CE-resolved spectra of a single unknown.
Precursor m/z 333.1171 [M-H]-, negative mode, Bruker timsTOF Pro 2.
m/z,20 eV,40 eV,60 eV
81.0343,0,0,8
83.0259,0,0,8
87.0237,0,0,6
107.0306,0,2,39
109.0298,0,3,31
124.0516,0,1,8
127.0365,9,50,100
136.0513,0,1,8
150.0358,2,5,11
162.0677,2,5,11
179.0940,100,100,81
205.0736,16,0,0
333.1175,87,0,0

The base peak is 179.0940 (C8H11N4O-) when the collision energy is low and 127.0365 (C7H5F2-) when it is high.
For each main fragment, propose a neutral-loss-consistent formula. 205.0736 C9H9N4O2-; 179.0940 C8H11N4O-; 162.0677 C8H8N3O-; 150.0358 C8H5FNO-; 127.0365 C7H5F2-; 107.0306 C7H4F-. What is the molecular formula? C16H16F2N4O2. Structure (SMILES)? O=C(Cc1cccc(F)c1F)NC1CCN(c2ncc[nH]c2=O)C1.
